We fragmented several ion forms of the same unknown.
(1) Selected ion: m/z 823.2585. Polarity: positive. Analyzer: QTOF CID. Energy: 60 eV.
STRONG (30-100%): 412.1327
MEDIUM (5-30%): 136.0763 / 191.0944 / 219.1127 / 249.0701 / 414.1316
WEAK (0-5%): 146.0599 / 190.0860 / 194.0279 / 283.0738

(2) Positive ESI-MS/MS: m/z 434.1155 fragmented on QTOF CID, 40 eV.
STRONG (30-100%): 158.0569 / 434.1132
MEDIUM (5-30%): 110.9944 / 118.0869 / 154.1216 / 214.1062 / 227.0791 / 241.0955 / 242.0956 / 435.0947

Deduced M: 411.1256 from 823.2585 as [2M+H]+, 411.1263 from 434.1155 as [M+Na]+.
1. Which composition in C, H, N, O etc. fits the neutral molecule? C21H21N3O4S
2. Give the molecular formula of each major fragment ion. from the [2M+H]+ precursor, 412.1327 C21H22N3O4S+, 219.1127 C12H15N2O2+, 194.0279 C9H8NO2S+, 136.0763 C8H10NO+
3. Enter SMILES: COc1ccccc1N1CCC(N(C)S(=O)(=O)c2cccc3cnccc23)C1=O
